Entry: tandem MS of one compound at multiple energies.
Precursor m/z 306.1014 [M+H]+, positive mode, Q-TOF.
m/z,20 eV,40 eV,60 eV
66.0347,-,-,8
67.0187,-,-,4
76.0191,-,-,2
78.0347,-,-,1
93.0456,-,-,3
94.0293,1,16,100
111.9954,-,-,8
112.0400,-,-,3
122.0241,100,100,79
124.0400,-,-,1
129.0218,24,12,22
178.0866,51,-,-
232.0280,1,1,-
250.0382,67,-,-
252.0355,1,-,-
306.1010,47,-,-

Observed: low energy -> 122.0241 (C6H4NO2+) base peak; high energy -> 94.0293 (C5H4NO+) base peak.
{"formula": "C15H16ClN3O2", "smiles": "CC(C)COc1ncccc1C(=O)Nc1ncccc1Cl", "name": "N-(3-chloropyridin-2-yl)-2-(2-methylpropoxy)pyridine-3-carboxamide"}
